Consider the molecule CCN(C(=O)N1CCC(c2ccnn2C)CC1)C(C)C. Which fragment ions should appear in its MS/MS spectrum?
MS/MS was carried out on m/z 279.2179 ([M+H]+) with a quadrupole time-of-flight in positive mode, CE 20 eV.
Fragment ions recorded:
* (192.114) 1.00 <C10H14N3O+>
* (114.092) 0.17 <C6H12NO+>
* (279.219) 0.09 <C15H27N4O+>
* (164.083) 0.08 <C8H10N3O+>
* (149.108) 0.05 <C9H13N2+>
* (72.045) 0.04 <C3H6NO+>
* (237.172) 0.03 <C12H21N4O+>
